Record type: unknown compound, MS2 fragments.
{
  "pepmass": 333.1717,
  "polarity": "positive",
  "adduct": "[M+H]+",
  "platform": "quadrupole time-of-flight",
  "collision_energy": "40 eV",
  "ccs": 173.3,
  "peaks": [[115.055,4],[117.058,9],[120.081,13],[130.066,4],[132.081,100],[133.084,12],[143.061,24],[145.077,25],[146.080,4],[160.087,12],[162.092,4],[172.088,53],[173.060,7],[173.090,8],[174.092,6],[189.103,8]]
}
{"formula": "C20H20N4O", "smiles": "CC(=O)Nc1cccc2c1CCN(c1nc3ccccc3nc1C)C2"}
